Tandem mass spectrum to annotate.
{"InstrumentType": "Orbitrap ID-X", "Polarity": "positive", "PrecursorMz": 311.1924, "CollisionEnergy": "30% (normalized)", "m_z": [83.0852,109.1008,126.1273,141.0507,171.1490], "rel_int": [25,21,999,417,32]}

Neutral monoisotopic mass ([M+H]+): 311.1924 - 1.0073 = 310.1851 Da
Formula: C17H24F2N2O, -1.8 ppm, RDBE 6 (one of 10 candidates at 5 ppm).
MS2 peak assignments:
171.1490 C9H19N2O+, loss of C8H6F2
141.0507 C8H7F2+, loss of C9H18N2O
126.1273 C8H16N+, loss of C9H9F2NO
Proposed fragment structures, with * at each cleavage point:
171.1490 *NC(=O)C(N)CC1CCCCC1
141.0507 *C(C)c1ccc(F)c(F)c1
126.1273 *C(N)CC1CCCCC1
What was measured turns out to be CC(NC(=O)C(N)CC1CCCCC1)c1ccc(F)c(F)c1, i.e. C17H24F2N2O.
